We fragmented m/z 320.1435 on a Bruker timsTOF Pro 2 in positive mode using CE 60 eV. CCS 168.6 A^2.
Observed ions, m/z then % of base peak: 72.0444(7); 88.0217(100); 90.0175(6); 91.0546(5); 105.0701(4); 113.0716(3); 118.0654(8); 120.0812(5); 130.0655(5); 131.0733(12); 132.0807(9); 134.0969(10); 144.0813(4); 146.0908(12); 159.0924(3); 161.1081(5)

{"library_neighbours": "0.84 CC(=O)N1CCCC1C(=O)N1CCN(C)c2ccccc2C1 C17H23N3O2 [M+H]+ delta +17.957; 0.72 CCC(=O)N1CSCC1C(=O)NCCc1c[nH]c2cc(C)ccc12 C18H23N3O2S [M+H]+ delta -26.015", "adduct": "[M+H]+", "formula": "C16H21N3O2S", "smiles": "CC(=O)N1CSCC1C(=O)N1CCN(C)c2ccccc2C1"}
